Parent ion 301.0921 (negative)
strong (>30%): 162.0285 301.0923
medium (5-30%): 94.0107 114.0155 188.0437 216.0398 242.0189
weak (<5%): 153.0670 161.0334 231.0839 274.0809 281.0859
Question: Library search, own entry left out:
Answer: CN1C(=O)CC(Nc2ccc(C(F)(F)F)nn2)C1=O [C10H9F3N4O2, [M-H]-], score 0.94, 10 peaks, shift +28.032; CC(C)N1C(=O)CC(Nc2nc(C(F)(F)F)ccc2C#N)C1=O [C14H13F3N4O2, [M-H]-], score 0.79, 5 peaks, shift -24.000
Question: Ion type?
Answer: [M-H]-
Question: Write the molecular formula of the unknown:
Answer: C12H13F3N4O2
Question: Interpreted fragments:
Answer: 242.0189 C9H3F3N3O2-, 216.0398 C8H5F3N3O-, 188.0437 C7H5F3N3-, 162.0285 C5H3F3N3-, 114.0155 C5H2F2N-
Question: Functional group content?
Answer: imide; trifluoromethyl
Question: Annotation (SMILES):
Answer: CC(C)N1C(=O)CC(Nc2ccc(C(F)(F)F)nn2)C1=O
Question: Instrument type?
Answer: Bruker timsTOF Pro 2
Question: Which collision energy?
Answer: 20/40/60 eV combined
Question: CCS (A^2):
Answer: 164.6
